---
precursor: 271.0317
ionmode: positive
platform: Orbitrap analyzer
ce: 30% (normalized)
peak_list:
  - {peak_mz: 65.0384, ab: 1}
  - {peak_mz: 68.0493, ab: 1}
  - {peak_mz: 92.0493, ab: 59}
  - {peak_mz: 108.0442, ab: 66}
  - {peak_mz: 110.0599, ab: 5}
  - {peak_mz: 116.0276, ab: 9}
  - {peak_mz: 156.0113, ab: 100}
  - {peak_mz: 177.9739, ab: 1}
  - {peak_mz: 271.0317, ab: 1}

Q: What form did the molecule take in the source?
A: [M+H]+
Q: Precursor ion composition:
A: C9H11N4O2S2+
Q: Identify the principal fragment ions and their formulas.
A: 156.0113 C6H6NO2S+; 116.0276 C3H6N3S+; 92.0493 C6H6N+
Q: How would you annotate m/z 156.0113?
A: C6H6NO2S+
Q: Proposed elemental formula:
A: C9H10N4O2S2
Q: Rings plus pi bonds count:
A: 7
Q: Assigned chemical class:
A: Benzenoids > Benzene and substituted derivatives > Benzenesulfonamides
Q: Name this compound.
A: sulfamethizole
Q: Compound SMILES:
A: Cc1nnc(NS(=O)(=O)c2ccc(N)cc2)s1
